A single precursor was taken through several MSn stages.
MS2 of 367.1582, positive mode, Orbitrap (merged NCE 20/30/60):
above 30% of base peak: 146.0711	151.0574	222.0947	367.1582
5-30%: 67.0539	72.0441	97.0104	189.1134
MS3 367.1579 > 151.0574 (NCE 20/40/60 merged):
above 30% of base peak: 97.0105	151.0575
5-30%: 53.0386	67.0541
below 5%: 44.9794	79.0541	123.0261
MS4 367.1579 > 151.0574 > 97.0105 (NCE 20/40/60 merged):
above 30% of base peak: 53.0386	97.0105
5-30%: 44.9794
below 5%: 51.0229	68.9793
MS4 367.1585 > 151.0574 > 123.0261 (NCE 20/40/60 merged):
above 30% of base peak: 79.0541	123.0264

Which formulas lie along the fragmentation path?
C20H23N4OS+ -(C11H12N4O)-> C9H11S+ -(C4H6)-> C5H5S+
C20H23N4OS+ -(C11H12N4O)-> C9H11S+ -(C2H4)-> C7H7S+
adduct	[M+H]+
formula	C20H22N4OS
smiles	O=C(NCCn1cc(-c2cccnc2)cn1)C1(c2cccs2)CCCC1
